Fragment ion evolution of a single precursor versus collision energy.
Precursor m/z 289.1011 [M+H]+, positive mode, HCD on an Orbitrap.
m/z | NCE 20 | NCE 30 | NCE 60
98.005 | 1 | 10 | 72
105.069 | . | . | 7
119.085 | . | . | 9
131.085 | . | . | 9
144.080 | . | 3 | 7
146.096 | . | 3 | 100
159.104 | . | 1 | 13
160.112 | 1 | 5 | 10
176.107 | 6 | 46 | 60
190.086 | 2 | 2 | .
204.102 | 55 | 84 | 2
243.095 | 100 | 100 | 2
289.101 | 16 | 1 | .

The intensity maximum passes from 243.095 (C14H15N2S+) at low energy to 146.096 (C10H12N+) at high energy.
- What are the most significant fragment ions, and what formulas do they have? 243.095 C14H15N2S+, 204.102 C12H14NO2+, 176.107 C11H14NO+, 160.112 C11H14N+, 159.104 C11H13N+, 146.096 C10H12N+, 98.005 C4H4NS+
- Provide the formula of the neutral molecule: C15H16N2O2S
- Report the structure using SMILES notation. Cc1cccc2c1CCN(Cc1nccs1)C2C(=O)O
